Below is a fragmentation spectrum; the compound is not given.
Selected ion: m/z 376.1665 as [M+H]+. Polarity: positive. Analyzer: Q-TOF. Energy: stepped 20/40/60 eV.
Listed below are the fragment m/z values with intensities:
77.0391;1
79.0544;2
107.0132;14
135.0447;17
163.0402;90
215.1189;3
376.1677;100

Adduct [M+H]+ -> M = 376.1665 - 1.0073 = 375.1592 Da
Even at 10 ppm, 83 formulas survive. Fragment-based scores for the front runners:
C19H22FN3O4 -0.6 ppm, 100%
C15H21N9OS +0.7 ppm, 100%
C22H21N3O3 +2.5 ppm, 100%
Result: C22H21N3O3 (+2.5 ppm, RDBE 14). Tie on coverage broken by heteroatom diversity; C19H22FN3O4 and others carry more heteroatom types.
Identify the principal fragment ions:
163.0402 C9H7O3+, loss of C13H15N3
135.0447 C8H7O2+, loss of C14H15N3O
107.0132 C6H3O2+, loss of C16H19N3O
Structural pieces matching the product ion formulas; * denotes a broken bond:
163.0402 *C(=O)c1ccc2c(c1)OCCO2
135.0447 *c1ccc2c(c1)OCCO2
All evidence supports C22H21N3O3 with the connectivity O=C(Nc1c(C)c(C2CC2)nn1-c1ccccc1)c1ccc2c(c1)OCCO2.
